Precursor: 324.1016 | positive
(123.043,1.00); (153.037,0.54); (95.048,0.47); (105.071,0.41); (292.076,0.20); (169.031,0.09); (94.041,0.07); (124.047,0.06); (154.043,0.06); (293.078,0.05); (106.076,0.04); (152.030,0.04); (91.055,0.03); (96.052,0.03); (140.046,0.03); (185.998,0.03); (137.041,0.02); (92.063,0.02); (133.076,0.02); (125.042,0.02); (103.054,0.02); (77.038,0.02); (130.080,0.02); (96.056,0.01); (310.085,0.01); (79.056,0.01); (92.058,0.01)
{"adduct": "[M+H]+", "neutral_mass": "323.0940", "formula": "C14H17N3O4S", "fragments": "292.076 C13H14N3O3S+, 169.031 C8H9O2S+, 153.037 C8H9OS+, 105.071 C8H9+, 94.041 C4H4N3+, 91.055 C7H7+", "smiles": "COC(=O)c1cc(NS(=O)(=O)c2ccc(C)c(C)c2)n(C)n1", "instrument": "Bruker timsTOF Pro 2", "collision_energy": "40 eV", "ccs": "175.4"}
